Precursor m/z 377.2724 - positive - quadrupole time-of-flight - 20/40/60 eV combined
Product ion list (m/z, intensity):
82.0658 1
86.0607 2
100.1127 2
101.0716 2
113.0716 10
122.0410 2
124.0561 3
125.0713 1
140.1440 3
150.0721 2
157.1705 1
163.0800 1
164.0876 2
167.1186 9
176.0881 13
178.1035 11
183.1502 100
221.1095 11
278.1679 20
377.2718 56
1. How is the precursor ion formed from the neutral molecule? [M+H]+
2. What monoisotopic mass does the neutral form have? 376.2638
3. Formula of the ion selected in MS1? C21H34FN4O+
4. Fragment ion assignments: 278.1679 C15H21FN3O+; 183.1502 C10H19N2O+; 176.0881 C11H11FN+
5. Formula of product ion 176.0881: C11H11FN+
6. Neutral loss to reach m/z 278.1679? C6H13N
7. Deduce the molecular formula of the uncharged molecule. C21H33FN4O
8. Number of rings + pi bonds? 7
9. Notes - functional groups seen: tertiary amine; aniline nitrogen; urea; benzene ring; piperidine; pyrrolidine; aryl fluoride
10. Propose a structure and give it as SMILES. CC1CCCCN1C(C)CNC(=O)NCC1CCN(c2ccc(F)cc2)C1
